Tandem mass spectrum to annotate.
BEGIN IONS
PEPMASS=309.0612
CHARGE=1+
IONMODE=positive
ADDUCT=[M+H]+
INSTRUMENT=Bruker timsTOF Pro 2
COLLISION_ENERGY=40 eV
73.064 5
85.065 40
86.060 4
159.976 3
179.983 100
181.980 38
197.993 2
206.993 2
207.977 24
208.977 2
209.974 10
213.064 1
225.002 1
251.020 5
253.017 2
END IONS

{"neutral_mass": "308.0539", "precursor_ion": "C12H13ClF3N2O2+", "formula": "C12H12ClF3N2O2", "name": "rac-3-chloro-N-[(1R,2S)-2-methoxy-2-methylcyclopropyl]-5-(trifluoromethyl)pyridine-2-carboxamide", "smiles": "COC1(C)CC1NC(=O)c1ncc(C(F)(F)F)cc1Cl"}
